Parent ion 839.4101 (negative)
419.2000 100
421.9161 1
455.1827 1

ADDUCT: [2M-H]-
NEUTRAL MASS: 420.2083
FORMULA: C22H32N2O4S
RDBE: 8
INSTRUMENT: Bruker timsTOF Pro 2
COLLISION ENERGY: 20 eV
CCS: 275.9
